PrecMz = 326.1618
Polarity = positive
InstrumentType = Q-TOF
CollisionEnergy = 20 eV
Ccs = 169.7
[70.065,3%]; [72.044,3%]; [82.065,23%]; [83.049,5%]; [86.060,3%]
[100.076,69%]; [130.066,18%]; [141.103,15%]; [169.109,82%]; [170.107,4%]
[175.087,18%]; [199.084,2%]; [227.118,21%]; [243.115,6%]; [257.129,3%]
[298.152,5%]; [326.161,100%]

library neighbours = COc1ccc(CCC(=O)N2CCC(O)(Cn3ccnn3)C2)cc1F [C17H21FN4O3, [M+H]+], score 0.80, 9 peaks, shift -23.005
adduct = [M+H]+
neutral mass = 325.1539
candidate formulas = C17H19N5O2 (+2.0 ppm), C17H27NOS2 (+3.4 ppm), C12H19F4N5O (+6.0 ppm); 31 CHNOPSFCl formulas within 10 ppm
formula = C17H19N5O2
precursor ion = C17H20N5O2+
fragments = 169.109 C7H13N4O+, 100.076 C5H10NO+, 82.065 C5H8N+
groups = amide; alcohol; nitrile; benzene ring; pyrrolidine
smiles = N#Cc1ccc(CCC(=O)N2CCC(O)(Cn3ccnn3)C2)cc1
